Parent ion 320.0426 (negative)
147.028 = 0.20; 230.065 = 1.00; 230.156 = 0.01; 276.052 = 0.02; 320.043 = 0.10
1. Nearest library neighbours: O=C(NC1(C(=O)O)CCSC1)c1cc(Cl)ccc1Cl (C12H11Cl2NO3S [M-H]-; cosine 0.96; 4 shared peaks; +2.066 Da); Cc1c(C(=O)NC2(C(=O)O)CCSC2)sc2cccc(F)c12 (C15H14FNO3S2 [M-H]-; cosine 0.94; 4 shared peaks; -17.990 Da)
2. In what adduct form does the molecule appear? [M-H]-
3. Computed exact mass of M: 321.0493
4. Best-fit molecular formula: C15H15NO3S2
5. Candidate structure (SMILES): Cc1c(C(=O)NC2(C(=O)O)CCSC2)sc2ccccc12
6. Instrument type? Bruker timsTOF Pro 2
7. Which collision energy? 20 eV
8. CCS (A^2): 175.3
